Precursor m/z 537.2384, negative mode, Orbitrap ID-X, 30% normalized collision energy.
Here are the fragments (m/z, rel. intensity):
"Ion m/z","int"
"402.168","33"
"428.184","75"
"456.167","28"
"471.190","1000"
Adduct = [M-H]-
Formula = C28H35ClN6O3
Fragments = 471.190 C23H28ClN6O3-, 428.184 C22H27ClN5O2-
Smiles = COc1c(Nc2ncc(Cl)c(NC3C4C=CC(C4)C3C(N)=O)n2)ccc2c1CCC(N1CCOCC1)CC2
